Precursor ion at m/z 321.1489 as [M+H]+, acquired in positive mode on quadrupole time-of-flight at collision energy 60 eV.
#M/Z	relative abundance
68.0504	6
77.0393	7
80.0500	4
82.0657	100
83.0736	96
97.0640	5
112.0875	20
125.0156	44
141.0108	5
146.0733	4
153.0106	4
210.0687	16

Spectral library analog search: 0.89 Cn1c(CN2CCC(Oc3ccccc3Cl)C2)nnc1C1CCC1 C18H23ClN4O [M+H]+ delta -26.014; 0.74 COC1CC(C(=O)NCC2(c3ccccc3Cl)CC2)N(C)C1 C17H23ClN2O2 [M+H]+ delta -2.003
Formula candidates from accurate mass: C16H21ClN4O (+3.9 ppm), C15H21N4O2P (+4.4 ppm), C15H25ClO5 (+8.0 ppm), C9H18ClFN10 (+8.7 ppm), C17H16N6O (+9.6 ppm); 43 CHNOPSFCl formulas within 10 ppm
Determine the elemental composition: C16H21ClN4O
Any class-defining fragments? 125.0156 = chlorobenzyl, 77.0393 = phenyl
Please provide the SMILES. C(c1nnc(CC)n1C)N1CCC(Oc2ccccc2Cl)C1
